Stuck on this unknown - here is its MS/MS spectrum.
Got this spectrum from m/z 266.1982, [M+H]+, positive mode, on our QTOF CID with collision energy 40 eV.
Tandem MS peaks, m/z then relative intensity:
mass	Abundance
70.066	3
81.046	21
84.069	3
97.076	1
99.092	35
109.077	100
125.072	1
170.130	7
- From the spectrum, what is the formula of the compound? C13H23N5O
- Which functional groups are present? tertiary amine, urea, piperazine, imidazole
- Identify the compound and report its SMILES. CCNC(=O)N1CCN(Cc2nccn2CC)CC1
